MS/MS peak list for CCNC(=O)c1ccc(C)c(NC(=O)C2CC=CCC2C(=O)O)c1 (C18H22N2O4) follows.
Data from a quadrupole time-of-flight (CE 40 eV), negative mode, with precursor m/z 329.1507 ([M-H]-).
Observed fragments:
DOMINANT (over 30%): 177.103
INTERMEDIATE (5 to 30%): 150.056	203.082	132.046	107.050	106.066	285.160	151.040
MINOR (up to 5%): 267.150	133.030
